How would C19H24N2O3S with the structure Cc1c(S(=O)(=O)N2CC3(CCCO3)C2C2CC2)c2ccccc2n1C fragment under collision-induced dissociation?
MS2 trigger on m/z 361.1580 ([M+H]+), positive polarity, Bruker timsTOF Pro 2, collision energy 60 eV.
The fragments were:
{(160.0762, 100) (144.0811, 22)[C10H10N+] (117.0575, 14)[C8H7N+] (143.0733, 9)[C10H9N+] (132.0810, 9)[C9H10N+] (115.0546, 6)[C9H7+] (117.0701, 5)[C9H9+] (91.0544, 5)[C7H7+]}
